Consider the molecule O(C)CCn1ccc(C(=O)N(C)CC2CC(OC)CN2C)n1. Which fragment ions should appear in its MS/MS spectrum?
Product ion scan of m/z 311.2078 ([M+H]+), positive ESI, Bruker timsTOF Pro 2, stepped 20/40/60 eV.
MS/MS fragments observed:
strong (>30%): 311.208 [C15H27N4O3+] 128.108 [C7H14NO+] 96.081 [C6H10N+]
medium (5-30%): 153.067 [C7H9N2O2+] 95.025 [C4H3N2O+] 94.066 [C6H8N+] 82.065 [C5H8N+] 81.058 [C5H7N+]
weak (<5%): 279.182 [C14H23N4O2+] 85.065 [C5H9O+] 80.050 [C5H6N+] 79.055 [C6H7+]
